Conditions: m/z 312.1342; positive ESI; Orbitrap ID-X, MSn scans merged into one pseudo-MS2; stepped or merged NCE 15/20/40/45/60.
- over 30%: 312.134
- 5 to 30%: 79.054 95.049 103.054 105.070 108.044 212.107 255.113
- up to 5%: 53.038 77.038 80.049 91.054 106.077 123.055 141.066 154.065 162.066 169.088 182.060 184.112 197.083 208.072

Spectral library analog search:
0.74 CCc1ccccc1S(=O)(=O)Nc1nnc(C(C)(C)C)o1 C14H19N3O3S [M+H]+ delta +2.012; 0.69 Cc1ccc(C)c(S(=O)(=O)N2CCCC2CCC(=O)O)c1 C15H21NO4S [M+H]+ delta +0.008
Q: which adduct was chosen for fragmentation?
[M+H]+
What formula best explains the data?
C17H17N3O3
Annotate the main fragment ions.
212.107 C14H14NO+, 108.044 C6H6NO+, 105.070 C8H9+, 103.054 C8H7+, 79.054 C6H7+
Which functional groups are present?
imide; urea; benzene ring; pyridine
Tentative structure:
Cc1ccc(C)c(Oc2ccc(CN3C(=O)CNC3=O)cn2)c1
